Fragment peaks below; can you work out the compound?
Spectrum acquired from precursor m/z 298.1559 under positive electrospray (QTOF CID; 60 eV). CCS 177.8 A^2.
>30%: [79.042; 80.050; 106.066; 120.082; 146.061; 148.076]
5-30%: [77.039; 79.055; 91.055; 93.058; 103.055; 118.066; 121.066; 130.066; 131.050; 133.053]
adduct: [M+H]+
neutral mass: 297.1477
precursor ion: C17H20N3O2+
formula: C17H19N3O2
groups: amide, pyridine
smiles: Cc1cnc(C(=O)NC2CCOC2c2ccncc2)c(C)c1
name: rac-3,5-dimethyl-N-[(2R,3S)-2-(pyridin-4-yl)oxolan-3-yl]pyridine-2-carboxamide
